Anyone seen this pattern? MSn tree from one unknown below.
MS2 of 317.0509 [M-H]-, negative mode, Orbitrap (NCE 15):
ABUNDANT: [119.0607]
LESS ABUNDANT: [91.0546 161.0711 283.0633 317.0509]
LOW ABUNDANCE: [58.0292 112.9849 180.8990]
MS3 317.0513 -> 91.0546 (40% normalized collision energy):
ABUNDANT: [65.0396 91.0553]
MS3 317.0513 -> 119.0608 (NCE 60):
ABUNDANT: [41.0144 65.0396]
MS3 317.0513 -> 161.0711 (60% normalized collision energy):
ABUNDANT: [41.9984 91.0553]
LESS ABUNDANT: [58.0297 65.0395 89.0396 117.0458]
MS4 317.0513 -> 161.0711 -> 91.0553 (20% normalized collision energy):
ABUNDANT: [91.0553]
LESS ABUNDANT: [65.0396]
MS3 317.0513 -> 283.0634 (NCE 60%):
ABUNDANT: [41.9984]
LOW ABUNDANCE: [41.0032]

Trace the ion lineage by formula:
C16H14ClN2OS- -(C9H7ClN2OS)-> C7H7-
C16H14ClN2OS- -(C9H7ClOS)-> C7H7N2-
C16H14ClN2OS- -(C7H5ClS)-> C9H9N2O- -(C2H2N2O)-> C7H7-
C16H14ClN2OS- -(H2S)-> C16H12ClN2O-
{"formula": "C16H15ClN2OS", "name": "N'-benzylidene-2-[(4-chlorobenzyl)sulfanyl]acetohydrazide", "smiles": "O=C(CSCc1ccc(Cl)cc1)NN=Cc1ccccc1"}
